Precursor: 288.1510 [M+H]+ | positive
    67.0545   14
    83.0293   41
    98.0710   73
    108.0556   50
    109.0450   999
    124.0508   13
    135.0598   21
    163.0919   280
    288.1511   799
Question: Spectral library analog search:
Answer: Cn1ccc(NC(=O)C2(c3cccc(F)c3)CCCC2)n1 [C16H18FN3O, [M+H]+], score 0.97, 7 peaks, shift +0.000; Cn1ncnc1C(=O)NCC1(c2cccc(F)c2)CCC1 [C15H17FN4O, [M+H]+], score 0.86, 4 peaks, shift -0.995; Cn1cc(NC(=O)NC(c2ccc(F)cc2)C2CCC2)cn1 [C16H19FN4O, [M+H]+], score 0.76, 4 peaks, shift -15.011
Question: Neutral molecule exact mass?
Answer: 287.1434
Question: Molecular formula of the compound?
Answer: C16H18FN3O
Question: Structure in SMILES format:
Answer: Cn1ccc(NC(=O)C2(c3ccccc3F)CCCC2)n1
Question: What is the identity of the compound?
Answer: 1-(2-fluorophenyl)-N-(1-methyl-1H-pyrazol-3-yl)cyclopentane-1-carboxamide
Question: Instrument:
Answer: Bruker timsTOF Pro 2
Question: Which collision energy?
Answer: 20/40/60 eV combined
Question: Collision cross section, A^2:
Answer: 166.3
